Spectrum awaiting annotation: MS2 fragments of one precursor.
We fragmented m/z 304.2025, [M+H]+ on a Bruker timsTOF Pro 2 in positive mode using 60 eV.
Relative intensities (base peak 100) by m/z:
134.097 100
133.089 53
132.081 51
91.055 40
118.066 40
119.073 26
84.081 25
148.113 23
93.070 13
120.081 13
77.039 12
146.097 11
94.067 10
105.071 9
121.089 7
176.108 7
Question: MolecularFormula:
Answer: C17H25N3O2
Question: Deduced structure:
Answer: CN(C)c1cccc(CCC(=O)NC2CCCCNC2=O)c1
